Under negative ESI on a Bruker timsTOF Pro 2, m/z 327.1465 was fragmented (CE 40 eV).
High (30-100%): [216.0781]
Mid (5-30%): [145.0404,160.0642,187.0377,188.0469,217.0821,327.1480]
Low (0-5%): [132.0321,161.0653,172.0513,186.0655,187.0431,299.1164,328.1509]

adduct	[M-H]-
neutral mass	328.1535
precursor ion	C17H19N4O3-
fragments	216.0781 C11H10N3O2-, 188.0469 C9H6N3O2-, 186.0655 C10H8N3O-, 160.0642 C9H8N2O-, 145.0404 C8H5N2O-, 132.0321 C7H4N2O-
formula	C17H20N4O3
rdbe	10
groups	amide, lactam, benzene ring, imidazole
smiles	CCn1c(=O)[nH]c2ccc(C(=O)N3CC(N4CCCC4=O)C3)cc21
name	1-ethyl-6-[3-(2-oxopyrrolidin-1-yl)azetidine-1-carbonyl]-2,3-dihydro-1H-1,3-benzodiazol-2-one
